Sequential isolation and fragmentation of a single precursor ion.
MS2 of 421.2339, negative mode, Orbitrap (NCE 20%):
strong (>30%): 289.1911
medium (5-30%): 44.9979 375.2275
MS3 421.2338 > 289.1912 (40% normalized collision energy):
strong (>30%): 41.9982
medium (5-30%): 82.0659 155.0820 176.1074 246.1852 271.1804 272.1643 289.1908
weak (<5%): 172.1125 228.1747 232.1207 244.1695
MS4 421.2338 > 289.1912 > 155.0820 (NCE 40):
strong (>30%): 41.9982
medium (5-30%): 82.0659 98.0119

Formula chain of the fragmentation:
C22H33N2O6- -(C5H8O4)-> C17H25N2O2- -(C10H14)-> C7H11N2O2-
What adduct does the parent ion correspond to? [M+HCOO]-. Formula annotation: C21H32N2O4. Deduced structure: COC(=O)CCNC(=O)C(CC(C)C)NC(=O)c1ccc(C(C)(C)C)cc1.
